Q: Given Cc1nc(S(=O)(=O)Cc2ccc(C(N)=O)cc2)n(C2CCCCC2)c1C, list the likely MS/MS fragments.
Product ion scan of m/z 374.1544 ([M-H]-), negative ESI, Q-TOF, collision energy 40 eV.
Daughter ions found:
ms2:
  94.0528: 5
  110.0483: 63
  120.0442: 68  # C7H6NO-
  134.0602: 100  # C8H8NO-
  148.0396: 72
  158.0140: 35  # C5H6N2O2S-
  185.1043: 8
  227.1043: 43
  374.1536: 45  # C19H24N3O3S-
CCS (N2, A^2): 192.6
